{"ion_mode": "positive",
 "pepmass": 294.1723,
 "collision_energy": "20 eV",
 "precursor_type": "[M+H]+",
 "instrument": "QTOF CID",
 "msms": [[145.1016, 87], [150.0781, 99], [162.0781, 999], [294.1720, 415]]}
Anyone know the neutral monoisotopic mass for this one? 293.1640. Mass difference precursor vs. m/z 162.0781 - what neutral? C10H12. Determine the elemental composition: C17H19N5. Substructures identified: benzene ring, imidazole, pyrimidine. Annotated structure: Cn1cnc2c(NCCC3(c4ccccc4)CC3)ncnc21.
